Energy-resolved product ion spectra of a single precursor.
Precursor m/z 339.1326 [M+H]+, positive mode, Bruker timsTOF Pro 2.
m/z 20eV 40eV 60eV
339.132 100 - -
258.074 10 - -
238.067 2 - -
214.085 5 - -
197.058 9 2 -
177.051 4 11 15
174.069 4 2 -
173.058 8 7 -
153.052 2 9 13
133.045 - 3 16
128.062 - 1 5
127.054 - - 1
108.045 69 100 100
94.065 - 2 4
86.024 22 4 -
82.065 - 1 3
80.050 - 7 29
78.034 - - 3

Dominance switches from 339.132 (C17H18F3N2O2+) to 108.045 (C6H6NO+) across the collision energy range.
Question: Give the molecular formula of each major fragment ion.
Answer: 258.074 C12H11F3NO2+, 177.051 C11H7F2+, 133.045 C9H6F+, 108.045 C6H6NO+, 86.024 C3H4NO2+, 80.050 C5H6N+
Question: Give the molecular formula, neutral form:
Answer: C17H17F3N2O2
Question: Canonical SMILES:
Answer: OC1CC(c2cccc(C(F)(F)F)c2)N(C(=O)c2cccn2C)C1
